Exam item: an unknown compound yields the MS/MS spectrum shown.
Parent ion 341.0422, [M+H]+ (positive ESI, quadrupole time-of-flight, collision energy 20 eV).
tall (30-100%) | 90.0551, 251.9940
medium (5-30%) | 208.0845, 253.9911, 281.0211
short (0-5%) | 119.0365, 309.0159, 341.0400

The [M+H]+ assignment implies a neutral mass of 341.0422 - 1.0073 = 340.0349 Da.
My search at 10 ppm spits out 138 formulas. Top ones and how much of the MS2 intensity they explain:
C10H10ClN8O2P -1.1 ppm, 100%
C8H14FN6O2PS2 +2.3 ppm, 97%
C10H14Cl2N4O5 +2.3 ppm, 97%
C11H11F3N2O5S +2.5 ppm, 97%
C8H19Cl2N2O6P -2.5 ppm, 97%
Fragments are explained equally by C11H11F3N2O5S and C10H10ClN8O2P; identified formula C11H11F3N2O5S (+2.5 ppm, RDBE 6).
Main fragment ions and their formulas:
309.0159 C10H8F3N2O4S+, loss of methanol (CH4O)
281.0211 C9H8F3N2O3S+, loss of C2H4O2
251.9940 C8H5F3NO3S+, loss of C3H7NO2
208.0845 C10H12N2O3+, loss of CF3O2S
119.0365 C7H5NO+, loss of C4H7F3NO4S
90.0551 C3H8NO2+, loss of C8H4F3NO3S
Answer: C11H11F3N2O5S, S(=O)(=O)(Nc1ccccc1C(=O)NCC(=O)OC)C(F)(F)F
